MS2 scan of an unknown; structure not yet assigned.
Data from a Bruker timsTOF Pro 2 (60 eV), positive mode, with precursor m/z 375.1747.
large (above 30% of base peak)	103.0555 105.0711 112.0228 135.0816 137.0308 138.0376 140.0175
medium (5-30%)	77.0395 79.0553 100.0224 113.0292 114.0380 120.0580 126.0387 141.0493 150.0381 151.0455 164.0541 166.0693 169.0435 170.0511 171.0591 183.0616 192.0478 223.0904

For [M+H]+ the neutral molecule weighs 375.1747 - 1.0073 = 374.1674.
Of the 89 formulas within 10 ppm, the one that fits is C20H26N2O3S (+2.7 ppm, RDBE 9).
What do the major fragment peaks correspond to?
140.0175 C6H6NOS+, loss of C14H21NO2
138.0376 C7H8NS+, loss of C13H19NO3
137.0308 C7H7NS+, loss of C13H20NO3
135.0816 C9H11O+, loss of C11H16N2O2S
112.0228 C5H6NS+, loss of C15H21NO3
105.0711 C8H9+, loss of C12H18N2O3S
103.0555 C8H7+, loss of C12H20N2O3S
Likely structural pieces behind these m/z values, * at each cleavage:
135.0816 *C(C)c1ccc(OC)cc1
105.0711 *c1ccc(C(*)C)cc1
103.0555 *c1ccc(C(*)C)cc1
This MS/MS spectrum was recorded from c1cc(OC)ccc1C(C)N(C)C(=O)c1sc(C2CCCOC2)nc1C, which has the formula C20H26N2O3S.
